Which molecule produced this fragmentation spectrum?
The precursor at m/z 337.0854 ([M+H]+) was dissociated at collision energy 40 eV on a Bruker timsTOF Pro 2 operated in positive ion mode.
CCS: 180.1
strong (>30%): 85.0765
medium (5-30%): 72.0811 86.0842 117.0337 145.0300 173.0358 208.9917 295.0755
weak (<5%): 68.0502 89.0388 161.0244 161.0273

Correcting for [M+H]+, the parent compound comes out at 337.0854 - 1.0073 = 336.0781 Da.
Taking C15H16N2O5S from the 103 candidates at 10 ppm (+0.4 ppm error, RDBE 9).
Here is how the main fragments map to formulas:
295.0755 C13H15N2O4S+, loss of ketene (C2H2O)
208.9917 C9H5O4S+, loss of C6H12N2O
117.0337 C8H5O+, loss of C7H12N2O4S
86.0842 C4H10N2+, loss of C11H7O5S
85.0765 C4H9N2+, loss of C11H8O5S
Candidate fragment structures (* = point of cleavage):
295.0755 *N1CCN(S(=O)(=O)c2ccc3oc(=O)ccc3c2)CC1
208.9917 *S(=O)(=O)c1ccc2oc(=O)ccc2c1
86.0842 *N1CCN(*)CC1
85.0765 *N1CCN(*)CC1
Note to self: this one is CC(=O)N1CCN(S(=O)(=O)c2ccc3oc(=O)ccc3c2)CC1, C15H16N2O5S.
